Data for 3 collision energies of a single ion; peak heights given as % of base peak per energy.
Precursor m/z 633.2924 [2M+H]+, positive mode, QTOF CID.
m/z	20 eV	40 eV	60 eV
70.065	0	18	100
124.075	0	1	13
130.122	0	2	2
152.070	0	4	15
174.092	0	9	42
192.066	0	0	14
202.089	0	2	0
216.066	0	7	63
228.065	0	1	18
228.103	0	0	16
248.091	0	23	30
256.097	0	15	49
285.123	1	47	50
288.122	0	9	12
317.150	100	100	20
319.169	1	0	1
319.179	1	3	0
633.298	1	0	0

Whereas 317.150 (C17H21N2O4+) is the most intense fragment under gentle conditions, 70.065 (C4H8N+) prevails under harsh ones.
1. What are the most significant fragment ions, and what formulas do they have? 317.150 C17H21N2O4+; 288.122 C16H18NO4+; 285.123 C16H17N2O3+; 256.097 C15H14NO3+; 248.091 C13H14NO4+; 228.103 C14H14NO2+; 228.065 C13H10NO3+; 216.066 C12H10NO3+
2. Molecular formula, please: C17H20N2O4
3. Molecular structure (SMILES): COC(=O)c1ccc(C)c(NC(=O)C2CC(=O)N(C3CC3)C2)c1
